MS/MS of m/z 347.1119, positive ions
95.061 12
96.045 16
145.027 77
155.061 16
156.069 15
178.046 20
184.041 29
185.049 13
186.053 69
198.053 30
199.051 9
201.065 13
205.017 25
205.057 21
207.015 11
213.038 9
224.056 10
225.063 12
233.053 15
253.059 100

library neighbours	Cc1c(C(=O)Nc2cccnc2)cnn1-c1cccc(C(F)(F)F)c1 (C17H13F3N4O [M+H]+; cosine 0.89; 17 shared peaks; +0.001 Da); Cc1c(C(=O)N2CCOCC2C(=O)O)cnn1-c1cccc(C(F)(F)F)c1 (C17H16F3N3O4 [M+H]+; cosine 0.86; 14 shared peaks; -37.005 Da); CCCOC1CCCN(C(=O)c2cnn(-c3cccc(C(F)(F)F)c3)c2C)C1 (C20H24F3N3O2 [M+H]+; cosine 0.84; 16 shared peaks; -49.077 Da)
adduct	[M+H]+
neutral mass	346.1041
candidate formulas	C17H13F3N4O (+1.4 ppm), C13H15N8O2P (-2.7 ppm), C18H22Cl2F2 (-5.9 ppm), C13H24ClFO5S (+8.4 ppm); 94 CHNOPSFCl formulas within 10 ppm
formula	C17H13F3N4O
fragments	253.059 C12H8F3N2O+, 233.053 C12H7F2N2O+, 205.057 C11H7F2N2+, 156.069 C10H8N2+, 145.027 C7H4F3+
smiles	Cc1c(C(=O)Nc2ccncc2)cnn1-c1cccc(C(F)(F)F)c1
name	5-methyl-N-(pyridin-4-yl)-1-[3-(trifluoromethyl)phenyl]-1H-pyrazole-4-carboxamide
instrument	Bruker timsTOF Pro 2
collision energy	60 eV
ccs	188.2
